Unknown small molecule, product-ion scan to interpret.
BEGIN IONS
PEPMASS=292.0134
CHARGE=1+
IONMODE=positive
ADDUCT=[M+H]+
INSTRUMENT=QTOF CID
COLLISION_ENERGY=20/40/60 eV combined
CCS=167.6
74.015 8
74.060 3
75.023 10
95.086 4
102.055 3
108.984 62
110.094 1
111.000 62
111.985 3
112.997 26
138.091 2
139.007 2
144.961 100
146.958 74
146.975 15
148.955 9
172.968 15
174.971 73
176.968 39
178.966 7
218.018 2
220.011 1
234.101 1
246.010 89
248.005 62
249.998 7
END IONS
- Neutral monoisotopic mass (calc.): 291.0065
- State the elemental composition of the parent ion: C11H12Cl2NO4+
- Peak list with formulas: 246.010 C10H10Cl2NO2+, 174.971 C7H5Cl2O+, 146.975 C6H5Cl2+, 144.961 C6H3Cl2+, 111.000 C6H4Cl+, 108.984 C6H2Cl+, 75.023 C6H3+, 74.015 C6H2+
- Fragment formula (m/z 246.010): C10H10Cl2NO2+
- Neutral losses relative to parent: CH2O2 (formic acid (or H2O + CO)) to 246.010
- Elemental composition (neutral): C11H11Cl2NO4
- Functional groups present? carboxylic acid, amide, benzene ring, aryl chloride
- Annotated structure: OC(=O)C(C)NC(=O)COc1cc(Cl)cc(Cl)c1
- Substance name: (2R)-2-[2-(3,5-dichlorophenoxy)acetamido]propanoic acid
